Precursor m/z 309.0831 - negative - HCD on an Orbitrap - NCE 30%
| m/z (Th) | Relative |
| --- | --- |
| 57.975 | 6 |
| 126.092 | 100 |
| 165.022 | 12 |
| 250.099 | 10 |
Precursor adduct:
[M-H]-
Exact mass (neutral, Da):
310.0907
Composition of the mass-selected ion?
C15H18ClN2OS-
Which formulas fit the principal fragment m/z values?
57.975 CNS-
Peak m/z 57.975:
CNS-
Chemical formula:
C15H19ClN2OS
Unsaturation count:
7
Substructures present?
amide, aniline nitrogen, benzene ring, aryl chloride
Structure, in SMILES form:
Cc1ccc(NC(=S)NC(=O)C2CCCCC2)cc1Cl
